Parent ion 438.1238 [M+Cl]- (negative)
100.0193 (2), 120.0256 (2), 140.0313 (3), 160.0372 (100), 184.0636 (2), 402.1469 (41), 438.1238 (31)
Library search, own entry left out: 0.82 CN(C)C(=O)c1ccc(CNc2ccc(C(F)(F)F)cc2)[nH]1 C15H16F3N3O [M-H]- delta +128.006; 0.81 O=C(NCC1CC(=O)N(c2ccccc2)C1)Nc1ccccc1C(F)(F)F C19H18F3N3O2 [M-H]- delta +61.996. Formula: C18H24F3N3O2S. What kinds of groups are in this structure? tertiary amine; urea; thioether; benzene ring; morpholine; trifluoromethyl. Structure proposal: O=C(NCC1(N2CCOCC2)CCSCC1)Nc1ccccc1C(F)(F)F. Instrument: Orbitrap ID-X, MSn scans merged into one pseudo-MS2. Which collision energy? merged NCE 15/20/30/40/60.
